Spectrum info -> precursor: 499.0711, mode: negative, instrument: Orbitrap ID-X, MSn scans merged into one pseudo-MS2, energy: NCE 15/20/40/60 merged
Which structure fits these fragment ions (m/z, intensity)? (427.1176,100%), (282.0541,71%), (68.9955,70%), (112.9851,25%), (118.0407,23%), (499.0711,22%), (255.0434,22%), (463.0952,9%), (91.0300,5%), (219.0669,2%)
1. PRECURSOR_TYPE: [M+Cl]-
2. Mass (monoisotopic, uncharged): 464.1031
3. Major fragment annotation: 463.0952 C22H17Cl2N8-, 427.1176 C22H16ClN8-, 118.0407 C6H4N3-
4. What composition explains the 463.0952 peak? C22H17Cl2N8-
5. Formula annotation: C22H18Cl2N8
6. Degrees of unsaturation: 17
7. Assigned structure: Cc1cnc(-c2cnc(NCCNc3ccc(C#N)cn3)nc2-c2ccc(Cl)cc2Cl)[nH]1
